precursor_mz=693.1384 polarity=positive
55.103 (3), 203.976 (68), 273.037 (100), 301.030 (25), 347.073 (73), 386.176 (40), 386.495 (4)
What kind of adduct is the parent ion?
[2M+H]+
Formula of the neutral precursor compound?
C13H18N2O5S2
Deduce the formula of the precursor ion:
C26H37N4O10S4+
Label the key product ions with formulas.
347.073 C13H19N2O5S2+
Instrument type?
Bruker timsTOF Pro 2
Which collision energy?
40 eV
CCS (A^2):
245.0
